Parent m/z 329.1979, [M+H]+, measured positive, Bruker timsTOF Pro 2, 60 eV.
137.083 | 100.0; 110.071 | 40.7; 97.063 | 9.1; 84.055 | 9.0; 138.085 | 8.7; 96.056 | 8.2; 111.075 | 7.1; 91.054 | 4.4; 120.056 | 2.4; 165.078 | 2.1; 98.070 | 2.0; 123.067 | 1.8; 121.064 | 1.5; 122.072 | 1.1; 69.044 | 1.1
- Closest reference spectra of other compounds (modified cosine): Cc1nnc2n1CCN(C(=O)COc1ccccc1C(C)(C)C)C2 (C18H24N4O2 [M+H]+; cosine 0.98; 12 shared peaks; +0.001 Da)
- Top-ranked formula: C18H24N4O2
- Is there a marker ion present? 91.054 = benzyl/tropylium
- Annotation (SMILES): CCC(C)c1ccccc1OCC(=O)N1CCn2c(C)nnc2C1
